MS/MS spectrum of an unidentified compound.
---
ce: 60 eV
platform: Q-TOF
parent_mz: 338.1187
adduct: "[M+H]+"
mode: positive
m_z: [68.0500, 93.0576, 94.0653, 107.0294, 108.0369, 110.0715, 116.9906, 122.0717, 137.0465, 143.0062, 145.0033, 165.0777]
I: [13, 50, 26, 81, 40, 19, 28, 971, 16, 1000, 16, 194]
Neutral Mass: 337.1106
Precursor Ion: C15H18ClFN5O+
Formula: C15H17ClFN5O
Groups: urea; benzene ring; aryl fluoride; aryl chloride
Name: 1-[(2-chloro-6-fluorophenyl)methyl]-1-methyl-3-({5H,6H,7H-pyrrolo[2,1-c][1,2,4]triazol-3-yl}methyl)urea
Smiles: c1ccc(F)c(CN(C)C(=O)NCc2nnc3n2CCC3)c1Cl
